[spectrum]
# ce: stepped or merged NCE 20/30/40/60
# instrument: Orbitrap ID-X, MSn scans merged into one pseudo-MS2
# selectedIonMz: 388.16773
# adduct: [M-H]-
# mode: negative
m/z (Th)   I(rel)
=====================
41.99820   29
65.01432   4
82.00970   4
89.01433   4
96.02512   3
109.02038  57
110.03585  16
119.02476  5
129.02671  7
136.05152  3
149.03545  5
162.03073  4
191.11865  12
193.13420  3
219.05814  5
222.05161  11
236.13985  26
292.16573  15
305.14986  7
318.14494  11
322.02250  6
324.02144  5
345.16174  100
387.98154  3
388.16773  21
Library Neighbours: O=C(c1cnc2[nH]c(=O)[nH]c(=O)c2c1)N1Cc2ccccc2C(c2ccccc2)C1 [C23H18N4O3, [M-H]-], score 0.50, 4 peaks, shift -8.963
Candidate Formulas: C16H29ClN5O2P (+0.7 ppm), C10H22F3N9O4 (+0.8 ppm), C17H25F2N3O5 (-3.1 ppm), C16H31F3NO2PS (-3.9 ppm); 50 CHNOPSFCl formulas within 5 ppm
Formula: C17H25F2N3O5
Fragments: 345.16174 C16H23F2N2O4-, 292.16573 C15H22N3O3-, 236.13985 C12H18N3O2-, 110.03585 C4H4N3O-, 41.99820 CNO-
Neutral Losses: CHNO (isocyanic acid) to 345.16174
Diagnostic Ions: 41.99820 = cyanate
Smiles: CCCC(CCC)C(=O)Nc1ccn(C2OC(CO)C(O)C2(F)F)c(=O)n1
